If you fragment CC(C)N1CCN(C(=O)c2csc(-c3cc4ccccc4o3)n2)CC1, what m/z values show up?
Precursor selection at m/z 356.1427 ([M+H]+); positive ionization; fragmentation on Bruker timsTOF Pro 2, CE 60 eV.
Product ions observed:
LARGE [above 30% of base peak]: [156.045]
MEDIUM [5-30%]: [227.028	149.006	228.011	200.017	143.037	199.032]
SMALL [below 5%]: [144.045	198.025]
CCS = 184.8
